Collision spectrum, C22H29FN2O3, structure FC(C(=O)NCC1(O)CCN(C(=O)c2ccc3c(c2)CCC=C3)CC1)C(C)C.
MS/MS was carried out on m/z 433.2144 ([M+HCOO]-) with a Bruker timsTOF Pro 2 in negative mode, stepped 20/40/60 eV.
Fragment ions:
strong (>30%): 387.210 [C22H28FN2O3-]
medium (5-30%): 118.068 [C5H9FNO-] 172.077 [C11H10NO-] 367.204
weak (<5%): 129.072 [C10H9-] 186.094 [C9H13FNO2-] 200.108 [C13H14NO-] 250.124 [C17H16NO-] 369.199 [C22H26FN2O2-]
Collision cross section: 212.3
